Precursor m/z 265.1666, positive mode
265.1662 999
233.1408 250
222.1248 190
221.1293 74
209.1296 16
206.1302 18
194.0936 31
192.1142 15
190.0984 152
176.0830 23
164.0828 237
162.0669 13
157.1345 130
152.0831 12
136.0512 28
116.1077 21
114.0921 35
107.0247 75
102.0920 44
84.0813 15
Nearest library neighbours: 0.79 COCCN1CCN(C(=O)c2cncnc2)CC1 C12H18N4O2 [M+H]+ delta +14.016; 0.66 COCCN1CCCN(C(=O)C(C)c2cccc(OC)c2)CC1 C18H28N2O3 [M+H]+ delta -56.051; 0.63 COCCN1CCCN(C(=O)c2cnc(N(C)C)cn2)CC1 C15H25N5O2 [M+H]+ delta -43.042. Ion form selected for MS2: [M+H]+. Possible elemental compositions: C13H20N4O2 (+2.6 ppm), C11H25N2O3P (-3.6 ppm), C13H28OS2 (+4.4 ppm), C8H21ClN8 (+5.9 ppm), C12H24O6 (+7.7 ppm); 7 CHNOPSFCl formulas within 10 ppm. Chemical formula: C13H20N4O2. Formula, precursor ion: C13H21N4O2+. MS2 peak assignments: 233.1408 C12H17N4O+, 222.1248 C11H16N3O2+, 190.0984 C10H12N3O+, 164.0828 C8H10N3O+, 157.1345 C8H17N2O+. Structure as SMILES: COCCN1CCCN(C(=O)c2cncnc2)CC1. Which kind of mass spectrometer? Bruker timsTOF Pro 2. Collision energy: 20 eV. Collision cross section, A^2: 159.8.
